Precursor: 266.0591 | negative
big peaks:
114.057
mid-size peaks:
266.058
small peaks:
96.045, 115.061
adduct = [M-H]-
neutral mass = 267.0662
formula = C13H14ClNO3
groups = carboxylic acid, amide, benzene ring, aryl chloride
smiles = O=C(Cc1ccccc1Cl)NC1(C(=O)O)CCC1
instrument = Bruker timsTOF Pro 2
collision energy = 20 eV
ccs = 165.2
